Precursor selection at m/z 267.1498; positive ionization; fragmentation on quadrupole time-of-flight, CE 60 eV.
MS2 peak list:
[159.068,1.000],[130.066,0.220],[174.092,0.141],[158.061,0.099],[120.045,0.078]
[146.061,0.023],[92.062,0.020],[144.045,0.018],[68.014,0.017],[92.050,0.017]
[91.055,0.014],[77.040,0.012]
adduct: [M+H]+
formula: C17H18N2O
smiles: CCc1cc(OCC2(CC#N)CC2)c2ccccc2n1
name: 2-(1-{[(2-ethylquinolin-4-yl)oxy]methyl}cyclopropyl)acetonitrile
